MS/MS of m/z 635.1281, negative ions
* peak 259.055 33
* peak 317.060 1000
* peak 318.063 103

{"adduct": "[2M-H]-", "formula": "C15H14N2O4S", "fragments": "259.055 C13H11N2O2S-", "name": "2-[3-(2-cyclopropyl-1,3-thiazole-4-amido)phenoxy]acetic acid", "smiles": "O=C(O)COc1cccc(NC(=O)c2csc(C3CC3)n2)c1", "instrument": "Bruker timsTOF Pro 2", "collision_energy": "20 eV", "ccs": "231.7"}
